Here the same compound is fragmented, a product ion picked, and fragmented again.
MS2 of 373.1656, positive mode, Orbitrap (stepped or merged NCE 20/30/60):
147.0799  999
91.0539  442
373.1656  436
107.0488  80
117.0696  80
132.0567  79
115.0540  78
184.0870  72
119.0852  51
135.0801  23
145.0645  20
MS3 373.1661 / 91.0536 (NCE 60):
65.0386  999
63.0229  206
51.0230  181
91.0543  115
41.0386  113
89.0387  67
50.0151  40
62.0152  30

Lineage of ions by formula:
C22H21N4O2+, minus C15H14N4O2 gives C7H7+
Selected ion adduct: [M+H]+
Formula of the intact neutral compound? C22H20N4O2
Which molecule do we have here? 5-[1-(4-methoxyphenyl)cyclopropyl]-3-[3-(1-methyl-1H-pyrazol-5-yl)phenyl]-1,2,4-oxadiazole
Propose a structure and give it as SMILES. COc1ccc(C2(c3nc(-c4cccc(-c5ccnn5C)c4)no3)CC2)cc1
